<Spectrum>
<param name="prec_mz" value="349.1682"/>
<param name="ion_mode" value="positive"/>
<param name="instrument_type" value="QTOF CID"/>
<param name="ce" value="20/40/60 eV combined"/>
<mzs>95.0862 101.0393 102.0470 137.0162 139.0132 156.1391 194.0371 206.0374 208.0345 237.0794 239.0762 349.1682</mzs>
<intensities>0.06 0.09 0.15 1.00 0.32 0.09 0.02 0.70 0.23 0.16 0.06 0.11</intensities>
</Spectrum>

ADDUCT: [M+H]+
FORMULA: C19H25ClN2O2
RDBE: 8
SMILES: Cc1nc(CN(C)C2(CO)CCC(C)C2)oc1-c1ccc(Cl)cc1
